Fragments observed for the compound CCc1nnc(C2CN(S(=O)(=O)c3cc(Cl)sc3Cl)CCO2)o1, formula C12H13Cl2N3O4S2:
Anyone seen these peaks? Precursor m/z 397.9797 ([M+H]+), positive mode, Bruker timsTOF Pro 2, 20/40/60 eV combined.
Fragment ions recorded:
84.045[38]
99.056[34]
106.945[17]
150.917[21]
152.083[19]
214.880[21]
397.981[100]
Ion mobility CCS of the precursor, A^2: 180.0
